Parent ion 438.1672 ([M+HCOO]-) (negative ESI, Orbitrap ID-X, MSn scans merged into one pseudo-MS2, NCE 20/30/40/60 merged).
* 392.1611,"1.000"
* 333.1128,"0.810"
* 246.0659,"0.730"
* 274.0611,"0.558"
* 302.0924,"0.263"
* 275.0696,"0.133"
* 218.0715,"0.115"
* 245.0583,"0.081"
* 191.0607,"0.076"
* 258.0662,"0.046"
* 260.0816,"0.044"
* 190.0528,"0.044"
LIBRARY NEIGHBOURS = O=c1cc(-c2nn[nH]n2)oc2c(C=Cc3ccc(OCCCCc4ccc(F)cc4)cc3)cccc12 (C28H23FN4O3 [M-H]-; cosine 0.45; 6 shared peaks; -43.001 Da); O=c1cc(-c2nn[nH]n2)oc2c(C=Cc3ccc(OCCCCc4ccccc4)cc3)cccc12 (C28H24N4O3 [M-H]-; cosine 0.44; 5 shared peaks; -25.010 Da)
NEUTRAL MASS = 393.1689
CANDIDATE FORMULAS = C13H25FN7O4P (+0.1 ppm), C22H23N3O4 (+0.4 ppm), C14H25ClFN7O3 (-0.4 ppm); 49 CHNOPSFCl formulas within 5 ppm
FORMULA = C22H23N3O4
NEUTRAL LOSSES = CH2O2 (formic acid from the adduct) to 392.1611
CLASS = Benzodiazines
GROUPS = methoxy; aniline nitrogen; benzene ring; pyrimidine; alkyne
SMILES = c1(Nc2ncnc3cc(OCCOC)c(OCCOC)cc23)cccc(C#C)c1
NAME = Erlotinib
